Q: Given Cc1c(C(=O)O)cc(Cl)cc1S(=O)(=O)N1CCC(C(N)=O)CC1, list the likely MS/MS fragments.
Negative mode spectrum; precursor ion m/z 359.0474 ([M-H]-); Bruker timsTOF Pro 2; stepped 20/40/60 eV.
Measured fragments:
125.0164  16 "C7H6Cl-";
127.0877  7 "C6H11N2O-";
188.9785  100 "C7H6ClO2S-";
203.9893  33 "C7H7ClNO2S-";
272.0518  7 "C12H15ClNO2S-";
298.0303  4 "C13H13ClNO3S-";
315.0569  77 "C13H16ClN2O3S-";
359.0464  41 "C14H16ClN2O5S-"
